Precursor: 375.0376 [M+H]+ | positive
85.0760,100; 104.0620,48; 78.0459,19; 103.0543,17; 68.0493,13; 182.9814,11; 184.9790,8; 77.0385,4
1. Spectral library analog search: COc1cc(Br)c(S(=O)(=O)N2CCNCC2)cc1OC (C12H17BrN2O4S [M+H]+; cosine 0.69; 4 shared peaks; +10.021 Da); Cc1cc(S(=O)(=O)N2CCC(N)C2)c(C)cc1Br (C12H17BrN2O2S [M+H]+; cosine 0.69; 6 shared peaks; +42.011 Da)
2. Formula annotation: C14H19BrN2O3S
3. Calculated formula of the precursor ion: C14H20BrN2O3S+
4. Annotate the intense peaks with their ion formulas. 104.0620 C8H8+, 103.0543 C8H7+, 85.0760 C4H9N2+
5. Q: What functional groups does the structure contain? amide; sulfonamide; benzene ring; piperazine; aryl bromide
6. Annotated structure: CC(=O)N1CCN(S(=O)(=O)c2cc(C)c(C)cc2Br)CC1
7. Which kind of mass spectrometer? Bruker timsTOF Pro 2
8. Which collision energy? 60 eV
9. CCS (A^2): 175.6
